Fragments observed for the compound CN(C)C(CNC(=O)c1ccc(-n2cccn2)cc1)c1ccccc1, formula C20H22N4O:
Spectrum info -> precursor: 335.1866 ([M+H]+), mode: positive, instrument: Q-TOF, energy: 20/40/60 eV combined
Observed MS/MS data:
89.039=3[C7H5+] 115.055=2[C9H7+] 116.050=19[C8H6N+] 117.045=4 142.053=6[C9H6N2+] 143.061=22[C9H7N2+] 171.056=100[C10H7N2O+] 290.129=26[C18H16N3O+]
